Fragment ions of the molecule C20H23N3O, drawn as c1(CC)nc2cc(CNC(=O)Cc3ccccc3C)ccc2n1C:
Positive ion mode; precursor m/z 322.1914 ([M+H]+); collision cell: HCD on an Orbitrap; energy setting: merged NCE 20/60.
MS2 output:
322.1911, int 1.00
173.1073, int 0.52
174.1151, int 0.24
159.0915, int 0.08
188.1181, int 0.04
158.0837, int 0.04
160.0994, int 0.03
161.1072, int 0.03
145.0759, int 0.03
